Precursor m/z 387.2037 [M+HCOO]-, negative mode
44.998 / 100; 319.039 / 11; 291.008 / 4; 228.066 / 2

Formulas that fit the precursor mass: C19H26N4O2 (-0.2 ppm), C11H28ClFN8O (-1.1 ppm), C16H27FN4O3 (-3.6 ppm); 17 CHNOPSFCl formulas within 5 ppm
So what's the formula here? C19H26N4O2
Structure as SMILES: C(NC(=O)Nc1ccc(OCCCC)cc1)c1cc(C2CC2)n(C)n1
Which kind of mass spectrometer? Orbitrap ID-X
CE: NCE 60%
